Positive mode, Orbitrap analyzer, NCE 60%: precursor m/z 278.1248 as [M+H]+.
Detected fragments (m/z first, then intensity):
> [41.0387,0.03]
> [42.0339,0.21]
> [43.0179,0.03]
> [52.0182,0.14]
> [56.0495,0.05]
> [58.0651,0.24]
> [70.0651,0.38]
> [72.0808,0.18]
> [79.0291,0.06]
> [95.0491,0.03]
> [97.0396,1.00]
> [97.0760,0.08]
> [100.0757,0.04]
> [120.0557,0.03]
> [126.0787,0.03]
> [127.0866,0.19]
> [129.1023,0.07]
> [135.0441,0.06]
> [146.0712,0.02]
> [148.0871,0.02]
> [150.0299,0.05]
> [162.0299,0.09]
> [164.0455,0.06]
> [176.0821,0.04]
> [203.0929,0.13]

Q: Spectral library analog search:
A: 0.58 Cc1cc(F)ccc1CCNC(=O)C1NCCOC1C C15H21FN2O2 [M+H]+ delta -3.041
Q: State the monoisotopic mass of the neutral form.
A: 277.1175
Q: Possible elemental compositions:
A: C12H15N5O3 (+0.1 ppm), C12H23NO2S2 (+1.8 ppm), C9H19ClF3N3O (+2.3 ppm); 10 CHNOPSFCl formulas within 5 ppm
Q: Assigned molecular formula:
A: C12H15N5O3
Q: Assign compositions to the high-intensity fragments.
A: 97.0396 C4H5N2O+, 70.0651 C4H8N+, 58.0651 C3H8N+
Q: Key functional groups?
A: amide; lactam; piperazine
Q: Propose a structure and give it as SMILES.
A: CC1CN(C(=O)c2nccnc2C(N)=O)CC(=O)N1C
